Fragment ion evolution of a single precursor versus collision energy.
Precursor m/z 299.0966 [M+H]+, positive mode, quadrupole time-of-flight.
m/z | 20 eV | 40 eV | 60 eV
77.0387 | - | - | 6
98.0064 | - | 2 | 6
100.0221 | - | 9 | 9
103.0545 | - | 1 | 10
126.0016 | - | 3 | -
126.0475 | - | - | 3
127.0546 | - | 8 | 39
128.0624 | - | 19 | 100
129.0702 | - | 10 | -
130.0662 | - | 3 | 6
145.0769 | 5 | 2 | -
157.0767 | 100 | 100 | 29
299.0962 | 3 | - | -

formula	C15H14N4OS
smiles	Cc1ncc(C(=O)NCc2ccc(-c3ccn[nH]3)cc2)s1
